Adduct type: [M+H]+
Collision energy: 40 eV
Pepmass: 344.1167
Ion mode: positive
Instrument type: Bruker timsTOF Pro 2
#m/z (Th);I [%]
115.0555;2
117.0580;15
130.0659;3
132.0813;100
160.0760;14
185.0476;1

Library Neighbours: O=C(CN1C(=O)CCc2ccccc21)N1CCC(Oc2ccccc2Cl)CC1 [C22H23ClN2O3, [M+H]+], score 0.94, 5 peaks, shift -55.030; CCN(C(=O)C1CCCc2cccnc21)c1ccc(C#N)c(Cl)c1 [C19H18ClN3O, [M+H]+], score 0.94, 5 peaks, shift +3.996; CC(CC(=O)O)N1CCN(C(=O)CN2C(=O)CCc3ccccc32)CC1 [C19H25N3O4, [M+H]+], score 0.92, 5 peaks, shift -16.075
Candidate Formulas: C18H18ClN3O2 (+1.9 ppm), C8H18F5N5O2S (-2.1 ppm), C9H19F5N3O3P (+2.9 ppm), C13H19Cl2N7 (+4.4 ppm), C11H15ClFN9O (+6.4 ppm); 70 CHNOPSFCl formulas within 10 ppm
Formula: C18H18ClN3O2
Precursor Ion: C18H19ClN3O2+
Name: N-(2-chloro-4-acetamidophenyl)-5,6,7,8-tetrahydroquinoline-8-carboxamide
Smiles: c1(NC(C)=O)ccc(NC(=O)C2CCCc3cccnc32)c(Cl)c1
